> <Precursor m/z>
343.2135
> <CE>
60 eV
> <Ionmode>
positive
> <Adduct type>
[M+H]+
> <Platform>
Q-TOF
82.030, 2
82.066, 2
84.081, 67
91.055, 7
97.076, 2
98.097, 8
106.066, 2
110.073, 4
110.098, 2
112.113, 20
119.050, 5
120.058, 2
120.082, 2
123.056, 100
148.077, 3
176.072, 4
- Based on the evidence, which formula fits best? C19H26N4O2
- Name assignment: 1,3-dimethyl-N-{4-[2-(3-methylpyrrolidin-1-yl)ethoxy]phenyl}-1H-pyrazole-4-carboxamide
- Which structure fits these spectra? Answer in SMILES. Cc1nn(C)cc1C(=O)Nc1ccc(OCCN2CCC(C)C2)cc1
